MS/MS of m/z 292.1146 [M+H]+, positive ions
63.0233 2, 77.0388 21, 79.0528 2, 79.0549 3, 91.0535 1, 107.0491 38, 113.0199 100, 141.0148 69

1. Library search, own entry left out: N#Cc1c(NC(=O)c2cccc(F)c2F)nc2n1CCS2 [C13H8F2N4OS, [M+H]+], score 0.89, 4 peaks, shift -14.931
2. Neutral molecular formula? C16H15F2NO2
3. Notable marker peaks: 107.0491 = hydroxybenzyl; 77.0388 = phenyl
4. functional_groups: amide; phenol; benzene ring; aryl fluoride
5. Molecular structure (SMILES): c1cc(F)cc(F)c1C(=O)NCCCc1ccc(O)cc1
6. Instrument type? Bruker timsTOF Pro 2
7. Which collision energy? 60 eV
8. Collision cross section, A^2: 158.0
